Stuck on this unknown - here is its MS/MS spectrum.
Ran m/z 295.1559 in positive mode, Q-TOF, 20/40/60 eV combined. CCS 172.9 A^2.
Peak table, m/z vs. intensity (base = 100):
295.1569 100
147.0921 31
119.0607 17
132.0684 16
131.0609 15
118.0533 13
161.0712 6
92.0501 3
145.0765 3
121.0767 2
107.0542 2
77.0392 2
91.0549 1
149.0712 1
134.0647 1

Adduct [M+H]+ -> M = 295.1559 - 1.0073 = 294.1486 Da
Only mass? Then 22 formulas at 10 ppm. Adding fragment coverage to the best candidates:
C17H18N4O +1.9 ppm, 97%
C14H19FN4O2 -2.0 ppm, 97%
C15H23N2O2P -3.7 ppm, 97%
C16H23ClN2O -4.3 ppm, 97%
C14H22N4OS -9.5 ppm, 97%
Equal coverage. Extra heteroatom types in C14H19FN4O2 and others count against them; C17H18N4O stands (+1.9 ppm, RDBE 11).
Top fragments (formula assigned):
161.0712 C9H9N2O+, loss of C8H10N2
147.0921 C9H11N2+, loss of C8H8N2O
132.0684 C8H8N2+, loss of C9H11N2O
131.0609 C8H7N2+, loss of C9H12N2O
119.0607 C7H7N2+, loss of C10H12N2O
118.0533 C7H6N2+, loss of C10H13N2O
92.0501 C6H6N+, loss of C11H13N3O
Output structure Cc1ccc2oc(N3CCC(c4ncccn4)CC3)nc2c1, formula C17H18N4O.
